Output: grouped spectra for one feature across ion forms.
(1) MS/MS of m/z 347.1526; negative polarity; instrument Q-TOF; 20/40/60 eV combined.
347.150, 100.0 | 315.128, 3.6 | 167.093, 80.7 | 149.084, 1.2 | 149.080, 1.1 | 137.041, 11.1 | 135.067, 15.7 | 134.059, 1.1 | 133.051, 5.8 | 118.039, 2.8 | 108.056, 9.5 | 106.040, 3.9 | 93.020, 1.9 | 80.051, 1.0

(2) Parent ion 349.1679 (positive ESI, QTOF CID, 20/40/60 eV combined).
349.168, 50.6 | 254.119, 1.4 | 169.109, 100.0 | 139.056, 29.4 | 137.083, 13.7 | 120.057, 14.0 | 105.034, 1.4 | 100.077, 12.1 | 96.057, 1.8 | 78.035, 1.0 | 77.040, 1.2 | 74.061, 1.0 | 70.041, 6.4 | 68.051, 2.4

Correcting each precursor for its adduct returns 348.1599 from 347.1526 as [M-H]-, 348.1606 from 349.1679 as [M+H]+.
FORMULA	C17H21FN4O3
FRAGMENTS	from the [M-H]- precursor, 167.093 C7H11N4O-, 137.041 C8H6FO-, 135.067 C6H7N4-, 133.051 C6H5N4-, 108.056 C5H6N3-
SMILES	COc1ccc(CCC(=O)N2CC(OC)CC2c2ncn[nH]2)cc1F
NAME	3-(3-fluoro-4-methoxyphenyl)-1-[(2S,4R)-4-methoxy-2-(1H-1,2,4-triazol-5-yl)pyrrolidin-1-yl]propan-1-one
